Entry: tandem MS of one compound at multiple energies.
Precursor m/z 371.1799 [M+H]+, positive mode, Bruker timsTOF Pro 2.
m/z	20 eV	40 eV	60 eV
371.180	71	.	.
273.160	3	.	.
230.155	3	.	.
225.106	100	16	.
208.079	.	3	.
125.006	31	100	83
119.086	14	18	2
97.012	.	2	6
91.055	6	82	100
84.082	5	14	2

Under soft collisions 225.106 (C11H17N2OS+) leads; under hard collisions 91.055 (C7H7+) leads.
Best-fit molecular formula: C21H26N2O2S. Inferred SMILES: CCC(C(=O)N1CCC(NC(=O)c2ccc(C)s2)CC1)c1ccccc1.
